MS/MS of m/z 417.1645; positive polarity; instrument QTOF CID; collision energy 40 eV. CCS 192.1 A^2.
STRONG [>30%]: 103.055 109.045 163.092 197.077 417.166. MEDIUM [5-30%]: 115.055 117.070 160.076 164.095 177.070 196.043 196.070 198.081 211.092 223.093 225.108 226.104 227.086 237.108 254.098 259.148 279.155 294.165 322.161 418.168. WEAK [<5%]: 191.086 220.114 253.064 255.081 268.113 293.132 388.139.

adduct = [M+H]+
formula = C22H25FN2O3S
smiles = CNS(=O)(=O)c1cccc2c1CCN(C(=O)C1(c3ccccc3F)CCCC1)C2
name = 2-[1-(2-fluorophenyl)cyclopentanecarbonyl]-N-methyl-1,2,3,4-tetrahydroisoquinoline-5-sulfonamide
